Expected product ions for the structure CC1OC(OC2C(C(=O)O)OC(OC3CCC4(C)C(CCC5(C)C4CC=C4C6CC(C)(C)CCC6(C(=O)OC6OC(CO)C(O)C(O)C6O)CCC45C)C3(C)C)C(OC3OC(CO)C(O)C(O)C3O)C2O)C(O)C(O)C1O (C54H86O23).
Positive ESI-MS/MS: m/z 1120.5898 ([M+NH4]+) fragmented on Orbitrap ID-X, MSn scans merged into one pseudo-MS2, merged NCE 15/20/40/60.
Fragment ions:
85.0283 18
95.0854 17
107.0854 18
111.0438 16
119.0855 17
129.0544 28
133.1011 12
147.0651 20
149.1325 13
189.1639 27
191.1794 32
203.1796 29
205.1952 12
247.1693 19
273.0972 17
305.0871 18
309.1183 48
321.0820 14
323.0976 22
439.3576 100
